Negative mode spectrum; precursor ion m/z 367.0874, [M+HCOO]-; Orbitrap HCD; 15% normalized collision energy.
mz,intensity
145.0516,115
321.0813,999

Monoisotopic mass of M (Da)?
322.0888
Which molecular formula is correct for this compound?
C17H14N4OS
Formula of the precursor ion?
C18H15N4O3S-
Major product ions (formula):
321.0813 C17H13N4OS-, 145.0516 C7H5N4-
Structural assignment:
c1coc(C(CNc2ncnc3ncccc23)c2ccsc2)c1
